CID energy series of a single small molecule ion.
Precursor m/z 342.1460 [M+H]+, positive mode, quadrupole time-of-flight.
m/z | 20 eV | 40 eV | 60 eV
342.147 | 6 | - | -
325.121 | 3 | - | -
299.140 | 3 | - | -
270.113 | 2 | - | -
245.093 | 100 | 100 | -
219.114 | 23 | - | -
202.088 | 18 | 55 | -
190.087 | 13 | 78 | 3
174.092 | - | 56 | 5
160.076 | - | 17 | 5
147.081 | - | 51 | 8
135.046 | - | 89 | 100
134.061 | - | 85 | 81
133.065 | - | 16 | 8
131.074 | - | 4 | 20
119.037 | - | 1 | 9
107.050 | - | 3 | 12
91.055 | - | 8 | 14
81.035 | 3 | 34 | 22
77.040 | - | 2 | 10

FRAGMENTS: 245.093 C13H13N2O3+, 219.114 C12H15N2O2+, 202.088 C12H12NO2+, 190.087 C11H12NO2+, 174.092 C11H12NO+, 160.076 C10H10NO+, 134.061 C8H8NO+, 131.074 C9H9N+
FORMULA: C18H19N3O4
SMILES: COc1ccc(-c2nc(CCNC(=O)NCc3ccco3)co2)cc1
NAME: 1-[(furan-2-yl)methyl]-3-{2-[2-(4-methoxyphenyl)-1,3-oxazol-4-yl]ethyl}urea
